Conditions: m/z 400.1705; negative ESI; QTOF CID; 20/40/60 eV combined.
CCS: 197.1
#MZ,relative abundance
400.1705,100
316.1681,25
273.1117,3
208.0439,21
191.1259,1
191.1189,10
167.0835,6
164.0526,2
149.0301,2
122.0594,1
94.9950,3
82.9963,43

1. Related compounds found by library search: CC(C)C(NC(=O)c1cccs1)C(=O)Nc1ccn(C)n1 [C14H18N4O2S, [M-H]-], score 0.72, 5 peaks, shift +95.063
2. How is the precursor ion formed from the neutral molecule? [M-H]-
3. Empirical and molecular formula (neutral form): C21H27N3O3S
4. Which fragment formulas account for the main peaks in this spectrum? 316.1681 C17H22N3O3-; 208.0439 C10H10NO2S-; 82.9963 C4H3S-
5. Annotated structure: COc1cccc(N2CCN(C(=O)C(NC(=O)c3cccs3)C(C)C)CC2)c1
6. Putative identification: N-{1-[4-(3-methoxyphenyl)piperazin-1-yl]-3-methyl-1-oxobutan-2-yl}thiophene-2-carboxamide
